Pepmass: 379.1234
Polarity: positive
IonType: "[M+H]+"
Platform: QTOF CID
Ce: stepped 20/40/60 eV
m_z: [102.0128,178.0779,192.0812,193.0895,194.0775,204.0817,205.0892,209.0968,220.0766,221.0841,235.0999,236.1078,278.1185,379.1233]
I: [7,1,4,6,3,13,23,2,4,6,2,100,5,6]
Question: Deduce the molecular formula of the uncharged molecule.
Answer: C20H18N4O2S
Question: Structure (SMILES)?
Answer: COc1ccc(-c2[nH]c3ccccc3c2CCC(=O)Nc2nncs2)cc1
Question: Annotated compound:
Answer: 3-[2-(4-methoxyphenyl)-1H-indol-3-yl]-N-(1,3,4-thiadiazol-2-yl)propanamide
